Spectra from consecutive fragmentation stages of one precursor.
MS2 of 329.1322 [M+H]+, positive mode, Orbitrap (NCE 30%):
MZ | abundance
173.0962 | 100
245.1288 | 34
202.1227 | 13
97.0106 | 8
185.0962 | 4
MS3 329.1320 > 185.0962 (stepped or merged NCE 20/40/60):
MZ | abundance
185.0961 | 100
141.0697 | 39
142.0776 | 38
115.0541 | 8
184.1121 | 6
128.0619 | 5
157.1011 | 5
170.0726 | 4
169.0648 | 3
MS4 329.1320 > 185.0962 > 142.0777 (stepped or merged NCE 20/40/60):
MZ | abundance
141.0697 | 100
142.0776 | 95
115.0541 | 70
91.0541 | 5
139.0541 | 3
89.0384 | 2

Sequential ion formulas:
C18H21N2O2S+ -(C5H8N2OS)-> C13H13O+ -(C2H3O)-> C11H10+
Provide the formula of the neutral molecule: C18H20N2O2S. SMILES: Cc1cc2c(cc1C)C1CC(C)(O2)N(Cc2cccs2)C(=O)N1.
